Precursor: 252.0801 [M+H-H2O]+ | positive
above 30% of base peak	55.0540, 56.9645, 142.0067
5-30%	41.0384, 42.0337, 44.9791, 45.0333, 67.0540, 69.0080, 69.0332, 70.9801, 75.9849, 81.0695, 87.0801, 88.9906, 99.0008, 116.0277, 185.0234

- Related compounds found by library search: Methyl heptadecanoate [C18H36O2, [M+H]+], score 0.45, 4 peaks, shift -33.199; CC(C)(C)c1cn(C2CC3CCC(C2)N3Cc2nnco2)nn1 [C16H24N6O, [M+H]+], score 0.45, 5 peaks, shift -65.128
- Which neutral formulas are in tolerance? C11H15N3O3S (-0.1 ppm), C9H17F2N3S2 (+0.7 ppm), C11H12F5NO (-1.9 ppm), C6H16ClN7OS (+3.1 ppm), C8H16FN3O4S (-4.3 ppm); 13 CHNOPSFCl formulas within 5 ppm
- What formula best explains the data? C11H15N3O3S
- Which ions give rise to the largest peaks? 142.0067 C4H4N3OS+, 99.0008 C3H3N2S+, 55.0540 C4H7+
- If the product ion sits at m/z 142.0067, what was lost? C7H10O
- Structural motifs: carboxylic acid; amide
- Structural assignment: Cc1nnc(NC(=O)C2CCCCC2C(=O)O)s1
- Assigned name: 2-[(5-methyl-1,3,4-thiadiazol-2-yl)carbamoyl]cyclohexane-1-carboxylic Acid
- Instrument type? Orbitrap ID-X
- Which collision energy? 60% (normalized)
